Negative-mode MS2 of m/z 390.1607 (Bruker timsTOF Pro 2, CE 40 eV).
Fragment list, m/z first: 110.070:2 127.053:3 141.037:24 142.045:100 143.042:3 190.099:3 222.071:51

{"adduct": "[M-H]-", "neutral_mass": "391.1678", "precursor_ion": "C18H24N5O3S-", "fragments": "222.071 C10H12N3OS-; 190.099 C10H12N3O-; 142.045 C5H8N3S-; 141.037 C7H9OS-", "formula": "C18H25N5O3S", "rdbe": "9", "groups": "imide, urea, thioether, furan", "smiles": "CC(C)c1nnc(SCCCN2C(=O)NC(C)(C)C2=O)n1Cc1ccco1"}
